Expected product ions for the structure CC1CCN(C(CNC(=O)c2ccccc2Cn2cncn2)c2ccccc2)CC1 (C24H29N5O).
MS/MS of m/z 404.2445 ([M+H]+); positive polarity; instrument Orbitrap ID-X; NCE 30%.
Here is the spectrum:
[100.1120, 19] [C6H14N+];[120.0807, 2] [C8H10N+];[186.0661, 100] [C10H8N3O+];[202.1589, 2] [C14H20N+];[236.1068, 58] [C16H14NO+];[305.1394, 19] [C18H17N4O+]
